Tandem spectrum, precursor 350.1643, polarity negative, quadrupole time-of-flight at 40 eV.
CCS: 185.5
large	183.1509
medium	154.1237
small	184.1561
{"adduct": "[M-H]-", "formula": "C18H26ClN3O2", "groups": "amide; urea; benzene ring; aryl chloride", "smiles": "O=C(CC1CCCCC1)NCCNC(=O)NCc1ccccc1Cl", "name": "N-[2-({[(2-chlorophenyl)methyl]carbamoyl}amino)ethyl]-2-cyclohexylacetamide"}
